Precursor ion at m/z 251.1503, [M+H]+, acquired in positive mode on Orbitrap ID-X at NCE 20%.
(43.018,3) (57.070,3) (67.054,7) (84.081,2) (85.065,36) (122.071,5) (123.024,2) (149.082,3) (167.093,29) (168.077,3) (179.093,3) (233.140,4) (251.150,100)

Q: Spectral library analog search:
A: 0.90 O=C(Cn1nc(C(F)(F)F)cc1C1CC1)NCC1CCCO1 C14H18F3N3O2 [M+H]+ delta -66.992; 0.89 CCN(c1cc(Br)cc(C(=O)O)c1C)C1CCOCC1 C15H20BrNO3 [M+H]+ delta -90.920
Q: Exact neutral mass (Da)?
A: 250.1430
Q: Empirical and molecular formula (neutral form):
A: C12H18N4O2
Q: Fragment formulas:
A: 167.093 C7H11N4O+, 85.065 C5H9O+, 67.054 C5H7+
Q: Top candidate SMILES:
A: CNc1nc(C)cc(C(=O)NCC2CCCO2)n1
